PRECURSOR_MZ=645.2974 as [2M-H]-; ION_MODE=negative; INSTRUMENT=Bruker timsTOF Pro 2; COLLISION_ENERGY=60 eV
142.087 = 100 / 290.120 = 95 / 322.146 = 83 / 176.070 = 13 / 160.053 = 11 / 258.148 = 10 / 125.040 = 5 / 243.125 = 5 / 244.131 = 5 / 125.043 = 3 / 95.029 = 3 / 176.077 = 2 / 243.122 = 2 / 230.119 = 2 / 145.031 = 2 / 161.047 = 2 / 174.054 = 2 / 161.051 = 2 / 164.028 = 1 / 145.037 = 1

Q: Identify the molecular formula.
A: C17H22FNO4
Q: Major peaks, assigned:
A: 322.146 C17H21FNO4-, 290.120 C16H17FNO3-, 142.087 C7H12NO2-
Q: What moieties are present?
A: carboxylic acid, amide, methoxy, benzene ring, piperidine, aryl fluoride
Q: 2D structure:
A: COc1cccc(CCC(=O)N2CCC(CC(=O)O)CC2)c1F
